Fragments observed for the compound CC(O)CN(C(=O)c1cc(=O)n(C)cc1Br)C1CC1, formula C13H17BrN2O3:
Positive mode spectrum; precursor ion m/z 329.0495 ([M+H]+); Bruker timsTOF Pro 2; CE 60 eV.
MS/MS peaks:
strong (>30%): 79.042 [C5H5N+] 108.045 [C6H6NO+] 116.934 157.961 [C5H5BrN+] 186.964 [C6H6BrNO+]
medium (5-30%): 78.034 [C5H4N+] 80.050 [C5H6N+] 91.055 118.066 119.073 130.950 132.045 144.929 146.061 147.068 148.077 155.945 [C5H3BrN+] 185.955 [C6H5BrNO+] 187.971 [C6H7BrNO+] 200.980
